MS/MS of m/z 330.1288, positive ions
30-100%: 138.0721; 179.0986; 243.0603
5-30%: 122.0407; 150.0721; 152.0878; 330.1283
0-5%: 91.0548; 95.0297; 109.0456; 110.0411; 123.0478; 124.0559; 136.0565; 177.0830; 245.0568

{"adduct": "[M+H]+", "candidate_formulas": "C14H20FN3O3S (+1.8 ppm), C10H19N9S2 (+3.2 ppm), C9H21ClFN7OS (+4.4 ppm), C11H24NO8P (-7.4 ppm); 53 CHNOPSFCl formulas within 10 ppm", "formula": "C14H20FN3O3S", "fragments": "243.0603 C10H12FN2O2S+; 179.0986 C10H12FN2+; 138.0721 C8H9FN+", "neutral_losses": "C4H9NO (morpholine) to 243.0603", "groups": "aniline nitrogen; sulfonamide; benzene ring; piperazine; morpholine; aryl fluoride", "smiles": "C1CN(S(=O)(=O)N2CCN(c3ccc(F)cc3)CC2)CCO1", "name": "4-{[4-(4-fluorophenyl)piperazin-1-yl]sulfonyl}morpholine", "instrument": "Bruker timsTOF Pro 2", "collision_energy": "stepped 20/40/60 eV", "ccs": "170.6"}
